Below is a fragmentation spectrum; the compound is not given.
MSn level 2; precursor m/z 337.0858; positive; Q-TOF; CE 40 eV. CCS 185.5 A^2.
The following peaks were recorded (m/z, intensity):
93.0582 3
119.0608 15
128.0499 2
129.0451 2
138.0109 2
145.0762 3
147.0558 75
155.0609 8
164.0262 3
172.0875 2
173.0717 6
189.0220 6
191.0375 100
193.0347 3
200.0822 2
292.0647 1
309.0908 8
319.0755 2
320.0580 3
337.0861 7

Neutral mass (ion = [M+H]+): 337.0858 - 1.0073 = 336.0785 Da.
Formula: C18H13ClN4O, +2.2 ppm, RDBE 14 (one of 102 candidates at 10 ppm).
Going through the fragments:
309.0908 C17H14ClN4+, loss of carbon monoxide (CO)
191.0375 C10H8ClN2+, loss of C8H6N2O
189.0220 C10H6ClN2+, loss of C8H8N2O
155.0609 C10H7N2+, loss of C8H7ClN2O
147.0558 C8H7N2O+, loss of C10H7ClN2
119.0608 C7H7N2+, loss of C11H7ClN2O
Annotated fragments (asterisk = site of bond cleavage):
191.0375 *c1ccnc(-c2ccc(Cl)cc2)n1
189.0220 *c1ccnc(-c2ccc(Cl)cc2)n1
155.0609 *c1ccc(-c2nccc(*)n2)cc1
147.0558 *C(=O)N1CCc2ccncc21
Identified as 2-(4-chlorophenyl)-4-{1H,2H,3H-pyrrolo[2,3-c]pyridine-1-carbonyl}pyrimidine (C18H13ClN4O); SMILES: O=C(c1ccnc(-c2ccc(Cl)cc2)n1)N1CCc2ccncc21
